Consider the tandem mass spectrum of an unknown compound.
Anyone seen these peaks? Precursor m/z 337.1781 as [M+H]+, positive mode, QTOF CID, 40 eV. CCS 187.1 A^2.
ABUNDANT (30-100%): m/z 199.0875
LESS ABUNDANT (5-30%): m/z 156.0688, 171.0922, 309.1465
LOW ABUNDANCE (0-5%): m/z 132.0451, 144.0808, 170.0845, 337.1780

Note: [M+H]+ assumed; M = 337.1781 - 1.0073 = 336.1708 Da.
Candidates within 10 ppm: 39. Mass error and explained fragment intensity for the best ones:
C15H21FN6O2 -0.5 ppm, 96%
C10H22ClFN10 +2.0 ppm, 98%
C18H20N6O +2.9 ppm, 100%
Of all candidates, C18H20N6O explains the product ions best (+2.9 ppm, RDBE 12).
Given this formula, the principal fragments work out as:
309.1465 C16H17N6O+, loss of ethylene (C2H4)
199.0875 C12H11N2O+, loss of C6H10N4
171.0922 C11H11N2+, loss of C7H10N4O
170.0845 C11H10N2+, loss of C7H11N4O
156.0688 C10H8N2+, loss of C8H13N4O
Assign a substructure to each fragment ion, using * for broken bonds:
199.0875 *C(=O)c1ccc2cnc(C3CC3)n2c1C
171.0922 *c1ccc2cnc(C3CC3)n2c1C
170.0845 *c1ccc2cnc(C3CC3)n2c1C
156.0688 *c1ccc2cnc(C3CC3)n2c1*
The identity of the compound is Cc1c(C(=O)NC2(c3nnc[nH]3)CCC2)ccc2cnc(C3CC3)n12, formula C18H20N6O.
